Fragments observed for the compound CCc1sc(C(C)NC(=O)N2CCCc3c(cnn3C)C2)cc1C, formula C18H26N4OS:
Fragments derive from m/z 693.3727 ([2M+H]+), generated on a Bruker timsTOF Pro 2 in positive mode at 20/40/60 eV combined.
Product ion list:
109.0776,7 (C6H9N2+)
152.1180,4 (C8H14N3+)
153.0735,48 (C9H13S+)
178.0989,81 (C9H12N3O+)
221.1410,100 (C11H17N4O+)
347.1906,87 (C18H27N4OS+)
CCS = 261.5
